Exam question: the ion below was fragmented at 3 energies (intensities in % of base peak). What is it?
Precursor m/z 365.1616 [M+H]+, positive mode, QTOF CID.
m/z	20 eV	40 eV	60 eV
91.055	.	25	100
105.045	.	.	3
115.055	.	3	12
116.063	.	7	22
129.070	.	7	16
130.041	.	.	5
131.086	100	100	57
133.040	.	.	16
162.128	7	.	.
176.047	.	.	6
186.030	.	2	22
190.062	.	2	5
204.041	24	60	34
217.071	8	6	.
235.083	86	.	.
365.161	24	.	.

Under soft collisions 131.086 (C10H11+) leads; under hard collisions 91.055 (C7H7+) leads.
{"fragments": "235.083 C10H11N4O3+; 204.041 C9H6N3O3+; 186.030 C9H4N3O2+; 131.086 C10H11+; 129.070 C10H9+; 116.063 C9H8+; 115.055 C9H7+; 91.055 C7H7+", "formula": "C20H20N4O3", "smiles": "n1c(O)[nH]c(=O)c2c(C)cc(C(=O)N(C)C3CCc4ccccc4C3)nc12"}
